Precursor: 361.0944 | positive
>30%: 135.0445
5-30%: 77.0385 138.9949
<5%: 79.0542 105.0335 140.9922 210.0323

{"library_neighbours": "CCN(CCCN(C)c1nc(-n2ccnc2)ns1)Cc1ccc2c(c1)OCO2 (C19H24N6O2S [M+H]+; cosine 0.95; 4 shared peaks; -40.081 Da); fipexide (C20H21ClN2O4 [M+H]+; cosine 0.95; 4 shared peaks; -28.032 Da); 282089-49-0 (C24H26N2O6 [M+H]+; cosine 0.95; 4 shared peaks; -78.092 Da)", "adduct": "[M+H]+", "candidate_formulas": "C18H17ClN2O4 (-1.6 ppm), C10H14FN8O4P (+3.2 ppm), C14H10F2N8O2 (-6.5 ppm); 125 CHNOPSFCl formulas within 10 ppm", "formula": "C18H17ClN2O4", "smiles": "Clc1ccc(C(=O)NCCC(=O)NCc2ccc3c(c2)OCO3)cc1", "instrument": "Bruker timsTOF Pro 2", "collision_energy": "stepped 20/40/60 eV", "ccs": "192.9"}
